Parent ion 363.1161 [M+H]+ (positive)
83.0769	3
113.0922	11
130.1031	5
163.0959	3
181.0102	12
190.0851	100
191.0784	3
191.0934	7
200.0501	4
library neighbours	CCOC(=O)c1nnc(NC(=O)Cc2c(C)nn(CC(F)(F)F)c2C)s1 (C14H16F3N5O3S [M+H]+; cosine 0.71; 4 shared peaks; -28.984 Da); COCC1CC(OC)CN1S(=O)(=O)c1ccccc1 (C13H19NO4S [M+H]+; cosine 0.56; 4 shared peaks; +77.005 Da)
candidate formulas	C16H21F3N2S2 (-2.8 ppm), C18H16F2N2O4 (+2.8 ppm), C11H27N2O5PS2 (-3.0 ppm), C19H23O3PS (-4.8 ppm), C13H25ClFO6P (+7.4 ppm); 118 CHNOPSFCl formulas within 10 ppm
formula	C18H16F2N2O4
name	2,4-difluoro-6-hydroxy-N-{1-[4-(2-oxo-1,3-oxazolidin-3-yl)phenyl]ethyl}benzamide
smiles	CC(NC(=O)c1c(O)cc(F)cc1F)c1ccc(N2CCOC2=O)cc1
instrument	Bruker timsTOF Pro 2
collision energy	20 eV
ccs	187.7
